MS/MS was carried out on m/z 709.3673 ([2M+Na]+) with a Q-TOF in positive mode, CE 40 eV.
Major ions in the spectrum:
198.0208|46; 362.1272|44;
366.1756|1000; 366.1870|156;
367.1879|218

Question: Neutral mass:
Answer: 343.1896
Question: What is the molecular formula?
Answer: C19H25N3O3
Question: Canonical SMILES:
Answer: CCOCc1cc(C(=O)N2CCCC(n3ccnc3)C2)ccc1OC
Question: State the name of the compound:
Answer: 1-[3-(ethoxymethyl)-4-methoxybenzoyl]-3-(1H-imidazol-1-yl)piperidine
